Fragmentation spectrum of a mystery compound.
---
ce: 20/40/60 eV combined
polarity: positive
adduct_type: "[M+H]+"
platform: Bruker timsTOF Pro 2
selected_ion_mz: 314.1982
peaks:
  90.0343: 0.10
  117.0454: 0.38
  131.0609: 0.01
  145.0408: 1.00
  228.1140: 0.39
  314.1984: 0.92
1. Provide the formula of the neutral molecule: C17H23N5O
2. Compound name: 4-[3-(piperazin-1-yl)piperidine-1-carbonyl]-1H-indazole
3. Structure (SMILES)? c1(C(=O)N2CCCC(N3CCNCC3)C2)cccc2[nH]ncc12
